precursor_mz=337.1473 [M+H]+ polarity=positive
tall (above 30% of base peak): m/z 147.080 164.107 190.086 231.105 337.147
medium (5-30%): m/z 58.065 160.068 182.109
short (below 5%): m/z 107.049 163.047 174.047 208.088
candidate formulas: C16H18F2N4O2 (+0.7 ppm), C15H22F2O6 (+4.7 ppm), C15H23ClF2N2O2 (-4.7 ppm); 28 CHNOPSFCl formulas within 5 ppm
formula: C16H18F2N4O2
precursor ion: C16H19F2N4O2+
fragments: 231.105 C9H13F2N4O+; 190.086 C11H12NO2+; 174.047 C6H6F2N3O+; 164.107 C10H14NO+; 147.080 C10H11O+; 107.049 C7H7O+; 58.065 C3H8N+
rdbe: 9
groups: urea; benzene ring; pyrazole
smiles: CC1COc2ccccc2CN1C(=O)Nc1ccn(CC(F)F)n1
instrument: Orbitrap ID-X
collision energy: NCE 20
